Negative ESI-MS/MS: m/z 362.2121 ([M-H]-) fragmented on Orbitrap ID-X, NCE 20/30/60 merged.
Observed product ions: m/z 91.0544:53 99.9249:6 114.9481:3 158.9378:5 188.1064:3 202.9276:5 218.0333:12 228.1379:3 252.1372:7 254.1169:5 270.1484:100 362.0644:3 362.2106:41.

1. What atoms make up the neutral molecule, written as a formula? C24H29NO2
2. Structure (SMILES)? CC1(C)CC(=O)C2=C(C1)NC1=C(C(=O)CC(C)(C)C1)C2Cc1ccccc1
